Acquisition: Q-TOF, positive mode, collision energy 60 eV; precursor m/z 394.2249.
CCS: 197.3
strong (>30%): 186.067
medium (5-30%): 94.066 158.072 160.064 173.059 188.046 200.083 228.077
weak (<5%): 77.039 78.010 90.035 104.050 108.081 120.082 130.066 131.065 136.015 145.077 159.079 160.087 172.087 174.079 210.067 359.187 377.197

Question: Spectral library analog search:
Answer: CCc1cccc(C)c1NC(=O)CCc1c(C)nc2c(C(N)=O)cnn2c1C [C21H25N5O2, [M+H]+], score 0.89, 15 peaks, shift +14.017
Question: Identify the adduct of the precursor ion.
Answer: [M+H]+
Question: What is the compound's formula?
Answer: C22H27N5O2
Question: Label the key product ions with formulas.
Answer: 377.197 C22H25N4O2+, 228.077 C12H10N3O2+, 200.083 C11H10N3O+, 186.067 C10H8N3O+, 159.079 C11H11O+, 158.072 C9H8N3+
Question: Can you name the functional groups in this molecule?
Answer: amide, benzene ring, pyrazole, pyrimidine
Question: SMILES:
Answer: CCc1cccc(CC)c1NC(=O)CCc1c(C)nc2c(C(N)=O)cnn2c1C
